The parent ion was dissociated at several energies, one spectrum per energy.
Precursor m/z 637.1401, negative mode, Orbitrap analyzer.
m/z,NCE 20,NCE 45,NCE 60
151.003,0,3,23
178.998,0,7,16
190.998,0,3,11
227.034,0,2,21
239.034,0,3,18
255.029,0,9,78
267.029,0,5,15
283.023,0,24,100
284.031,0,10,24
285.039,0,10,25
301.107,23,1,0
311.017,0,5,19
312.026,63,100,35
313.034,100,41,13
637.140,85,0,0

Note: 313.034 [C16H9O7-] is the top peak at low CE, replaced by 283.023 [C15H7O6-] once the energy is high.
ADDUCT: [M-H]-
FRAGMENTS: 313.034 C16H9O7-; 312.026 C16H8O7-; 311.017 C16H7O7-; 285.039 C15H9O6-; 284.031 C15H8O6-; 283.023 C15H7O6-; 267.029 C15H7O5-; 255.029 C14H7O5-
FORMULA: C28H30O17
CLASS: Phenylpropanoids and polyketides > Flavonoids > Flavonoid glycosides
SMILES: O=c1c(OC2OC(CO)C(O)C(O)C2OC2OC(CO)C(O)C(O)C2O)c(-c2ccc(O)cc2)oc2cc3c(c(O)c12)OCO3
